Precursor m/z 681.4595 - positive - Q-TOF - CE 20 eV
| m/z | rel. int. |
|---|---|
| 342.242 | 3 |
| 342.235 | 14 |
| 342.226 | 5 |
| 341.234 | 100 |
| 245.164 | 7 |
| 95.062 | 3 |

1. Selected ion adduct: [2M+H]+
2. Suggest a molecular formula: C20H28N4O
3. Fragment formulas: 341.234 C20H29N4O+, 245.164 C15H21N2O+, 95.062 C5H7N2+
4. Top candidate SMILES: Cn1cc(CN2CCCN(C(=O)CCCc3ccccc3)CC2)cn1
